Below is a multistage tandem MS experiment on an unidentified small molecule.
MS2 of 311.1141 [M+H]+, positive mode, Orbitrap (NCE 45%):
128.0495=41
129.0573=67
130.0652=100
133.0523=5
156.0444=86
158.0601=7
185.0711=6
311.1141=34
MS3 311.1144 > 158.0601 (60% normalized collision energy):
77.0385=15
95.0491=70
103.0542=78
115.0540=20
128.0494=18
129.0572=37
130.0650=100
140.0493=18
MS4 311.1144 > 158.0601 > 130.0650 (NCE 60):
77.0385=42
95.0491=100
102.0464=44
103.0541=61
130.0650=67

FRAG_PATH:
C16H15N4O3+ -(C6H7N3O2)-> C10H8NO+ -(CO)-> C9H8N+
{"formula": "C16H14N4O3", "smiles": "O=C1NC(=O)N2CCN(C(=O)c3ccnc4ccccc34)CC12"}
